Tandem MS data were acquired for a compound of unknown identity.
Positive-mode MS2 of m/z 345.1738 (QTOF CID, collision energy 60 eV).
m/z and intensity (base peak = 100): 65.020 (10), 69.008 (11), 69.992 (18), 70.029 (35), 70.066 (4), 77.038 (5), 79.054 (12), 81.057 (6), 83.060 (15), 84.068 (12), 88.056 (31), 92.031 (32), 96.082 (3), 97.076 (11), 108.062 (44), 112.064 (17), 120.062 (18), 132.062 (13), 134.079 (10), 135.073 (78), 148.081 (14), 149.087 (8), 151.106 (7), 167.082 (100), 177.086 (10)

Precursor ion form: [M+H]+
What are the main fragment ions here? 167.082 C8H11N2O2+, 135.073 C5H9F2N2+, 120.062 C5H8F2N+, 108.062 C4H8F2N+, 92.031 C3H4F2N+, 88.056 C4H7FN+, 70.029 C3H4NO+, 69.992 C2NO2+
Looking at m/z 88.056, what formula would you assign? C4H7FN+
Give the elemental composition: C15H22F2N4O3
List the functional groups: amide; tertiary amine; piperazine
Q: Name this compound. N-(5-tert-butyl-1,2-oxazol-3-yl)-2-[4-(2,2-difluoroethyl)piperazin-1-yl]-2-oxoacetamide
Assigned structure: CC(C)(C)c1cc(NC(=O)C(=O)N2CCN(CC(F)F)CC2)no1
